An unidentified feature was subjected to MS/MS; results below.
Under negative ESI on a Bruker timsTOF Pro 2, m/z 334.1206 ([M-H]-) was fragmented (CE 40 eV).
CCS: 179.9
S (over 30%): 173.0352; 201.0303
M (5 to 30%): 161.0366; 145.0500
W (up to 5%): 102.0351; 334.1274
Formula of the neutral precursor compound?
C19H17N3O3
Identify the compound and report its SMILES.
CC1c2ccccc2CN1C(=O)Cn1c(=O)[nH]c(=O)c2ccccc21
